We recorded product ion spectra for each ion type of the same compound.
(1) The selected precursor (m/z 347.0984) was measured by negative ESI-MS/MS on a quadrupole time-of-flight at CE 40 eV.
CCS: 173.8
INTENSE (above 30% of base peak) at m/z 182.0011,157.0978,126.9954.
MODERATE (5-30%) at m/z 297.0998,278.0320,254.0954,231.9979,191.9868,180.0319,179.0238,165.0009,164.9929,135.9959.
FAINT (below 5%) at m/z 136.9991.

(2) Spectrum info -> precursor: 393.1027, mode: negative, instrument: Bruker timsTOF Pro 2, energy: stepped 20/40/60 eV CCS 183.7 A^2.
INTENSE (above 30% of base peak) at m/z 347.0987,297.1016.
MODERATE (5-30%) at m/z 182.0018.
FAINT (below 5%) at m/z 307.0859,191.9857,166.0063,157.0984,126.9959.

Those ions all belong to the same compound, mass 348.1057 from 347.0984 as [M-H]-; 348.1045 from 393.1027 as [M+HCOO]-.
Based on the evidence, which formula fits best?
C15H19ClF2N2O3
Exercise: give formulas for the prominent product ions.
from the [M+HCOO]- precursor, 347.0987 C15H18ClF2N2O3-; 297.1016 C14H18ClN2O3-; 182.0018 C8H5ClNO2-
What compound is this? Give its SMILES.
CCC1COCCN1C(=O)NCc1cc(Cl)ccc1OC(F)F
